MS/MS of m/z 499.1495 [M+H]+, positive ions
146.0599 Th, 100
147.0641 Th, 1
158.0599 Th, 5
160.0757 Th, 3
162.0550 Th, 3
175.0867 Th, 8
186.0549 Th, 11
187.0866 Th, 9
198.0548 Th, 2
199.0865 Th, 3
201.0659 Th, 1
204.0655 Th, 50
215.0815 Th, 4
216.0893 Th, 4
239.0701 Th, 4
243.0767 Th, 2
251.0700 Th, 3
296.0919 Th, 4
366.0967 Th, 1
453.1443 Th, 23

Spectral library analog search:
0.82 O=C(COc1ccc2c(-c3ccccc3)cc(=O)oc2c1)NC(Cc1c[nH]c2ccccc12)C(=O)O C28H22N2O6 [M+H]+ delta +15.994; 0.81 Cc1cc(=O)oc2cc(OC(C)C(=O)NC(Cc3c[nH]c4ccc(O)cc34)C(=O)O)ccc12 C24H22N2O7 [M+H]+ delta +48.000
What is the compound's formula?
C28H22N2O7
Which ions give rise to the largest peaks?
453.1443 C27H21N2O5+, 204.0655 C11H10NO3+, 187.0866 C11H11N2O+, 186.0549 C11H8NO2+, 146.0599 C9H8NO+
Structural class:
Neoflavonoids / Neoflavones
Please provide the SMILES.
O=C(COc1ccc2c(-c3ccccc3)cc(=O)oc2c1)NC(Cc1c[nH]c2ccc(O)cc12)C(=O)O
Name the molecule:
EiM07-29406
MS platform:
Orbitrap ID-X
Which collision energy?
30% (normalized)
